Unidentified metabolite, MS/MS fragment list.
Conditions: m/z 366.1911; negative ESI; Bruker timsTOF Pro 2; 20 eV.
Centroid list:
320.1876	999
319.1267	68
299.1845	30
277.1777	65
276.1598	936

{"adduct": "[M+HCOO]-", "formula": "C18H27NO4", "smiles": "COc1ccc(C(=O)NC2CCCCCCC2)cc1OCCO", "name": "N-cyclooctyl-3-(2-hydroxyethoxy)-4-methoxybenzamide"}
